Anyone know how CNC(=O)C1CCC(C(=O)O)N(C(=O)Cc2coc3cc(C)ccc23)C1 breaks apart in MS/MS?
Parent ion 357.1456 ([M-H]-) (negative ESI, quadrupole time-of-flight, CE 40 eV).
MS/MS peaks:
[
72.046,5% <C3H6NO->
82.066,4% <C5H8N->
110.061,9% <C6H8NO->
139.087,18% <C7H11N2O->
141.103,14% <C7H13N2O->
171.045,4% <C11H7O2->
185.093,100% <C8H13N2O3->
339.136,8% <C19H19N2O4->
]
Collision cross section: 187.6
